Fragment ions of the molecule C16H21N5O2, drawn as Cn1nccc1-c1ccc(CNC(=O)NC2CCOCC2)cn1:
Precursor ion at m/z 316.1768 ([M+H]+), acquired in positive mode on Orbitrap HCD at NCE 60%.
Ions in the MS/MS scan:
215.093/100% [C11H11N4O+] 189.114/4% [C10H13N4+]
188.082/8% [C10H10N3O+] 187.074/6% [C10H9N3O+]
174.066/35% [C9H8N3O+] 173.095/9%
172.087/24% [C10H10N3+] 171.079/4%
145.076/4% 131.060/4%
120.044/5% [C7H6NO+] 67.054/5% [C5H7+]
